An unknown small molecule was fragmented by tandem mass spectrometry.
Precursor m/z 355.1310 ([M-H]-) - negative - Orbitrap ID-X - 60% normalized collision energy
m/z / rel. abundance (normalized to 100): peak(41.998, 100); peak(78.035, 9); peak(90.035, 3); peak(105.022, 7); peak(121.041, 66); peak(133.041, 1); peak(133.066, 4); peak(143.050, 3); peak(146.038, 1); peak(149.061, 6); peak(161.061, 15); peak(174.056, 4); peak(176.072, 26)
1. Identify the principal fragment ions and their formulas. 176.072 C10H10NO2-; 121.041 C6H5N2O-; 41.998 CNO-
2. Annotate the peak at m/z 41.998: CNO-
3. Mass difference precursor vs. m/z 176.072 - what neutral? C9H9NO3
4. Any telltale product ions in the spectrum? 41.998 = cyanate
5. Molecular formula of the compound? C19H20N2O5
6. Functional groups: carboxylic acid; amide; benzene ring; pyridine
7. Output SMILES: CCOc1cc2c(cc1CNC(=O)c1cccc(C(=O)O)n1)OC(C)C2
